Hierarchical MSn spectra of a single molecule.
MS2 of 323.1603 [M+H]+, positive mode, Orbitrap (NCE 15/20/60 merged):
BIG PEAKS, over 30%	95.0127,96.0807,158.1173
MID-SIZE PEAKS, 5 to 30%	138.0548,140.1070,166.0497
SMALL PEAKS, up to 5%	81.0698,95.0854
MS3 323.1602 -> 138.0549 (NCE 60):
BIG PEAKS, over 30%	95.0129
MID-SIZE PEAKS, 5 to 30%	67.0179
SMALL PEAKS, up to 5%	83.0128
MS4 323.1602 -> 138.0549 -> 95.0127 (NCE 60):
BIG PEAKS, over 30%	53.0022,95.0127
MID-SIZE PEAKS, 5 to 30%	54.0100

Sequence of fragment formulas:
C16H23N2O5+ -(C9H15NO3)-> C7H8NO2+ -(C2H5N)-> C5H3O2+
FORMULA	C16H22N2O5
SMILES	CC(NC(=O)c1ccco1)C(=O)N1CCCC(CCC(=O)O)C1
